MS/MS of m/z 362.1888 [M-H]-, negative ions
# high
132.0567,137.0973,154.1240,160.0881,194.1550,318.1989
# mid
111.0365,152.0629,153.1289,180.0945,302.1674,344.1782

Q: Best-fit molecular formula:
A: C19H26FN3O3
Q: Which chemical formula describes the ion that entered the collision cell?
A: C19H25FN3O3-
Q: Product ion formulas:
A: 318.1989 C18H25FN3O-; 194.1550 C12H20NO-; 160.0881 C9H10N3-
Q: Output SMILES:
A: O=C(O)CC1(CC(=O)NC2CCN(c3ncccc3F)C2)CCCCC1
Q: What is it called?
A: 2-[1-({[1-(3-fluoropyridin-2-yl)pyrrolidin-3-yl]carbamoyl}methyl)cyclohexyl]acetic acid
Q: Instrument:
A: Bruker timsTOF Pro 2
Q: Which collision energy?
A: 40 eV
Q: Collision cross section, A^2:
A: 191.2
